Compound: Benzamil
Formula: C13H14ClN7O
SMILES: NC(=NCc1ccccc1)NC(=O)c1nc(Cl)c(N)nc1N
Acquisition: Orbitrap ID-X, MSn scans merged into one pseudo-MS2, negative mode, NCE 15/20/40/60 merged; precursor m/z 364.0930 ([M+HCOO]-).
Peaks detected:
41.9982: 10 = CNO-;
65.0142: 46;
66.0094: 18 = C2N3-;
90.0094: 3 = C4N3-;
107.0360: 4 = C4H3N4-;
108.0200: 22;
131.0610: 10 = C8H7N2-;
143.0125: 50 = C4H4ClN4-;
150.0416: 3 = C5H4N5O-;
168.9916: 11 = C5H2ClN4O-;
186.0180: 18 = C5H5ClN5O-;
318.0864: 100 = C13H13ClN7O-
